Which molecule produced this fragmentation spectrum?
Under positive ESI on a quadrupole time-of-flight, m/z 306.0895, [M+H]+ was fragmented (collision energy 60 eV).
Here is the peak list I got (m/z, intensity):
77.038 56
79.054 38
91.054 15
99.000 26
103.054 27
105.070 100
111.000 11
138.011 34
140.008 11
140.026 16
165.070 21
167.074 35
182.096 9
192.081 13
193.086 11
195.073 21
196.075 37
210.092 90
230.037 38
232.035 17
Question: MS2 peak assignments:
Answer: 230.037 C13H9ClNO+; 210.092 C14H12NO+; 167.074 C12H9N+; 165.070 C13H9+; 138.011 C7H5ClN+; 99.000 C5H4Cl+; 79.054 C6H7+; 77.038 C6H5+
Question: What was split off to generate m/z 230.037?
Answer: C3H8O2
Question: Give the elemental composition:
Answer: C16H16ClNO3
Question: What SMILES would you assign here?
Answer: O(c1cccc(C)c1)c1ccc(Cl)cc1NC(=O)COC
